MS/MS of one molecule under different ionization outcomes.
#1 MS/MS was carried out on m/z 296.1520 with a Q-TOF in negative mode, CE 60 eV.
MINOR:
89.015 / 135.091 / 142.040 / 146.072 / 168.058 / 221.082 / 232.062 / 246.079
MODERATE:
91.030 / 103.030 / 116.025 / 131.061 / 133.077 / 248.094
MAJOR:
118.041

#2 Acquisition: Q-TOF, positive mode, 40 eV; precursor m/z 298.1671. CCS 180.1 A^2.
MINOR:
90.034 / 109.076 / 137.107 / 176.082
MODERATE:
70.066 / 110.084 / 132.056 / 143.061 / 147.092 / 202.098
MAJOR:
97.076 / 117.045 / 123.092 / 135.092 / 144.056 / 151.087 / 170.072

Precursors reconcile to 297.1593 from 296.1520 as [M-H]-, 297.1598 from 298.1671 as [M+H]+.
{"formula": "C16H19N5O", "fragments": "from the [M-H]- precursor, 248.094 C14H10N5-, 133.077 C8H9N2-, 118.041 C6H4N3-, 116.025 C6H2N3-, 91.030 C5H3N2-", "smiles": "C1C(OC)CN(c2ccc(C#N)nc2)C1c1nc(C)c(C)[nH]1", "name": "5-[(2S,4R)-2-(4,5-dimethyl-1H-imidazol-2-yl)-4-methoxypyrrolidin-1-yl]pyridine-2-carbonitrile"}
